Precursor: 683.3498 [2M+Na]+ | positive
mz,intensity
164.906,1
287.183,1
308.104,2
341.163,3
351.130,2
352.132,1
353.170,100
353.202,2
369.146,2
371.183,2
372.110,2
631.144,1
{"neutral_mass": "330.1804", "formula": "C16H22N6O2", "rdbe": "9", "instrument": "Bruker timsTOF Pro 2", "collision_energy": "20 eV", "ccs": "270.1"}
